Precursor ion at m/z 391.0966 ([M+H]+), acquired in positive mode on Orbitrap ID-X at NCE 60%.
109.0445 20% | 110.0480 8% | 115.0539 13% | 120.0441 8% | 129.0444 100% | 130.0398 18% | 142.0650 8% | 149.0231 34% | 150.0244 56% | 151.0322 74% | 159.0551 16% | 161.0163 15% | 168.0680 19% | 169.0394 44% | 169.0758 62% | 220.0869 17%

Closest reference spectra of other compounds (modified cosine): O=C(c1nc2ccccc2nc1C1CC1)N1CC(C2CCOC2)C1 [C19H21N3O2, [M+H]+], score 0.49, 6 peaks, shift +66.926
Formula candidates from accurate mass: C26H14O4 (+0.3 ppm), C10H18Cl2F2N8O2 (-1.2 ppm), C19H14N6O2S (-1.5 ppm), C15H25ClF2O3S2 (-2.2 ppm), C16H23O7PS (-2.3 ppm); 94 CHNOPSFCl formulas within 5 ppm
What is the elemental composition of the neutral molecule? C19H14N6O2S
Annotation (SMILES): CCOC(=O)c1nnn2c1nc(Sc1nc3ccccc3[nH]1)c1ccccc12
